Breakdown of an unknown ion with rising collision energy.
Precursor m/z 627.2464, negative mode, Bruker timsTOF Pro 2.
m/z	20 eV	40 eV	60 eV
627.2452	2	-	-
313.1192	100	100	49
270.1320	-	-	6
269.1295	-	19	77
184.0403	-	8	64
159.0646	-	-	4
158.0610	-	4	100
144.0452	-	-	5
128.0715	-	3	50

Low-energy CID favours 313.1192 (C17H17N2O4-), whereas high-energy CID favours 158.0610 (C10H8NO-).
ADDUCT: [2M-H]-
FORMULA: C17H18N2O4
SMILES: O=C(O)C1CCCN(C(=O)Cn2ccc(=O)c3ccccc32)C1
